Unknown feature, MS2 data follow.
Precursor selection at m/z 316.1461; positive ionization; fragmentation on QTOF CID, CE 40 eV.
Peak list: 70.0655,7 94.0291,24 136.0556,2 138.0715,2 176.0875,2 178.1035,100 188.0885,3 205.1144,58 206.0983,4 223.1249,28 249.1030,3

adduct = [M+H]+
formula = C17H18FN3O2
smiles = Cc1cc(F)ccc1N1CCCC(NC(=O)c2ccc[nH]2)C1=O
